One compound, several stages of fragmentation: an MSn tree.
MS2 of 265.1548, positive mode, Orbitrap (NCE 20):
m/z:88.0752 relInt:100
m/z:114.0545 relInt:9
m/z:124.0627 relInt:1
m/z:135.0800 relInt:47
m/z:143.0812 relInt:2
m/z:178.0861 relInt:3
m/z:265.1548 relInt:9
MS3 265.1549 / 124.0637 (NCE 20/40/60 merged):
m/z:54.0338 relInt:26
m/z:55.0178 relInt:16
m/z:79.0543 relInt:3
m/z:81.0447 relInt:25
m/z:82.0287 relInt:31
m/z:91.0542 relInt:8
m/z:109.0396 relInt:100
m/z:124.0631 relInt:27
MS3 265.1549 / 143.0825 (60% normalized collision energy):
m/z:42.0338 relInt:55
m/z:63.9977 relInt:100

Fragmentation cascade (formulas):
C14H21N2O3+, minus C8H13O2 gives C6H8N2O+
C14H21N2O3+, minus C8H10O gives C6H11N2O2+
Adduct: [M+H]+
Formula: C14H20N2O3
Smiles: COc1cc(C)cc(CNC(=O)N2CCOCC2)c1
